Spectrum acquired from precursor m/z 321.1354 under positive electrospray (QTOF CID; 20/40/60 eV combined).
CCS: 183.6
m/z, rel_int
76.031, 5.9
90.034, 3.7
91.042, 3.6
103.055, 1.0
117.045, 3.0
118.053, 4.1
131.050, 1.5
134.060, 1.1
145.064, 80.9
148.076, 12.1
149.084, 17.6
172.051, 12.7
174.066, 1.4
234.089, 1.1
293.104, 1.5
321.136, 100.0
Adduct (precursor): [M+H]+
What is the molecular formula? C18H16N4O2
Predicted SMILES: O=C(c1ccc(-n2cnnc2)cc1)N1CCCc2cccc(O)c21
